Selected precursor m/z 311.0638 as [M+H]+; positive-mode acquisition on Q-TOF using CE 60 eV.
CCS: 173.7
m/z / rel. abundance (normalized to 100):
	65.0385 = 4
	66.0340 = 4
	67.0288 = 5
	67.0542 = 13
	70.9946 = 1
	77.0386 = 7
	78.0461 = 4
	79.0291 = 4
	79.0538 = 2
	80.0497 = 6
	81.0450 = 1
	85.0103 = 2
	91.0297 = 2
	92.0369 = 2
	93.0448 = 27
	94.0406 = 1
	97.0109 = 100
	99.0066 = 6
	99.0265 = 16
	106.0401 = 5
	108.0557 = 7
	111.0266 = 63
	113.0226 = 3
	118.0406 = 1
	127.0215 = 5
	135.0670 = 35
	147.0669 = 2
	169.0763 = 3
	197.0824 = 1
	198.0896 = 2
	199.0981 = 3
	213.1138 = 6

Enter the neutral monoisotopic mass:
310.0558
MS2 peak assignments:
135.0670 C6H7N4+; 111.0266 C6H7S+; 99.0265 C5H7S+; 97.0109 C5H5S+; 93.0448 C5H5N2+
Empirical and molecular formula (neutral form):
C12H14N4O2S2
Give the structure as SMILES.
c1(S(=O)(=O)Nc2nn(C)c(C)c2C#N)cc(C)c(C)s1
